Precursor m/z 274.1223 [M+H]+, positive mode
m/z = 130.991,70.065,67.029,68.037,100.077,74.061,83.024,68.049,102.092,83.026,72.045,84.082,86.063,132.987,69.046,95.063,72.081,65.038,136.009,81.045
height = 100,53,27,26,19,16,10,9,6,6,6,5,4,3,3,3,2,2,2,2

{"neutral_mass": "273.1147", "candidate_formulas": "C11H19N3O3S (+1.1 ppm), C19H15NO (-1.2 ppm), C7H18F2N5O2P (-5.8 ppm); 26 CHNOPSFCl formulas within 10 ppm", "formula": "C11H19N3O3S", "smiles": "N1(S(=O)(=O)c2cnn(C(C)C)c2)CCCOCC1", "name": "4-{[1-(propan-2-yl)-1H-pyrazol-4-yl]sulfonyl}-1,4-oxazepane", "instrument": "Bruker timsTOF Pro 2", "collision_energy": "60 eV", "ccs": "160.7"}
